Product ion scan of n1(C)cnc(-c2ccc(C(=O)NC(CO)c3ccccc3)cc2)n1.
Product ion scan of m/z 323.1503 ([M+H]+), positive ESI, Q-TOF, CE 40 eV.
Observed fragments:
77.039;64 C6H5+,
79.055;36 C6H7+,
103.055;339 C8H7+,
104.050;59 C7H6N+,
117.045;56,
121.065;48 C8H9O+,
131.060;44,
154.122;28,
158.072;739 C9H8N3+,
160.088;558 C9H10N3+,
186.067;1000 C10H8N3O+,
203.093;112 C10H11N4O+
Collision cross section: 183.5
